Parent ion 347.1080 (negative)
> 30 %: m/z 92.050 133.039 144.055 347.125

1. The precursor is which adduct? [M+Cl]-
2. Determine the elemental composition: C17H17FN4O
3. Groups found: benzene ring; pyrazole; aryl fluoride
4. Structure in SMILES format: Fc1ccc(OCCNc2nccn3nc(C4CC4)cc23)cc1
5. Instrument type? Orbitrap ID-X
6. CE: 15% (normalized)
